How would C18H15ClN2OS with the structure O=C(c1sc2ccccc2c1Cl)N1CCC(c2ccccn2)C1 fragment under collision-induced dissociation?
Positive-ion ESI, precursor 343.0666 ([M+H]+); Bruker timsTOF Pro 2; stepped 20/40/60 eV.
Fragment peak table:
Product m/z & RA & assignment \\
123.0000 & 117 &  \\
132.0031 & 58 & C8H4S+ \\
132.0810 & 25 & C9H10N+ \\
166.9720 & 368 & C8H4ClS+ \\
175.0869 & 164 & C10H11N2O+ \\
194.9669 & 999 & C9H4ClOS+ \\
343.0672 & 382 & C18H16ClN2OS+ \\
